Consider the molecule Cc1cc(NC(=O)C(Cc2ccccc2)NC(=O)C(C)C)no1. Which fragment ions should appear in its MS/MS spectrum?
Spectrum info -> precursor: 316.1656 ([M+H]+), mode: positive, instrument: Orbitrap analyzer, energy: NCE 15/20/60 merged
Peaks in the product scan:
41.0384:3 C3H5+
43.0541:3 C3H7+
99.0550:13 C4H7N2O+
103.0537:5 C8H7+
120.0805:100 C8H10N+
190.1225:59 C12H16NO+
218.1174:36 C13H16NO2+
246.1236:3 C13H16N3O2+
